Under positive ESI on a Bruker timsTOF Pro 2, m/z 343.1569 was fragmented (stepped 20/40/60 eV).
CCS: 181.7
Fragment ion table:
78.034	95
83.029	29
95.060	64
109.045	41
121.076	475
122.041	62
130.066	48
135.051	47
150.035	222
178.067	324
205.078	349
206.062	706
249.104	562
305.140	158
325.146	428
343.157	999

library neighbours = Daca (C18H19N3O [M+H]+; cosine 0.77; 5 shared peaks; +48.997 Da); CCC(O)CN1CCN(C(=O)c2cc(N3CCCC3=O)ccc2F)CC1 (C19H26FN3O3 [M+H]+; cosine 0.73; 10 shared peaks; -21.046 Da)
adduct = [M+H]+
formula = C18H19FN4O2
fragments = 325.146 C18H18FN4O+, 305.140 C18H17N4O+, 249.104 C13H14FN2O2+, 206.062 C11H9FNO2+, 205.078 C11H10FN2O+, 178.067 C10H9FNO+, 150.035 C8H5FNO+, 121.076 C7H9N2+
groups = amide, lactam, benzene ring, pyridine, aryl fluoride
smiles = O=C(NCCNc1ccccn1)c1cc(N2CCCC2=O)ccc1F
